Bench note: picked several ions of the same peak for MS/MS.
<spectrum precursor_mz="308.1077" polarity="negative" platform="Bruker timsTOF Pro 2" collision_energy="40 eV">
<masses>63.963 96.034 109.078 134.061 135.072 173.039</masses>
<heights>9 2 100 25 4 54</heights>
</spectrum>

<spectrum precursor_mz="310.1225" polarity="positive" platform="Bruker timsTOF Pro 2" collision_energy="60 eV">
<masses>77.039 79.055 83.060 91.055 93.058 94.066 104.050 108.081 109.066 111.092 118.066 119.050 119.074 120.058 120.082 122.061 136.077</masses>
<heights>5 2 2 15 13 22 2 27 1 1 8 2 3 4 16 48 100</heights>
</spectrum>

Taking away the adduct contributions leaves 309.1150 from 308.1077 as [M-H]-, 309.1152 from 310.1225 as [M+H]+.
- what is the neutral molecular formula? C14H19N3O3S
- Which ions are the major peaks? from the [M+H]+ precursor, 136.077 C8H10NO+, 122.061 C7H8NO+, 120.082 C8H10N+, 108.081 C7H10N+, 94.066 C6H8N+
- Any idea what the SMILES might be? CCn1cc(S(=O)(=O)Nc2ccc(C)c(O)c2C)nc1C
- Identity: 1-ethyl-N-(3-hydroxy-2,4-dimethylphenyl)-2-methyl-1H-imidazole-4-sulfonamide
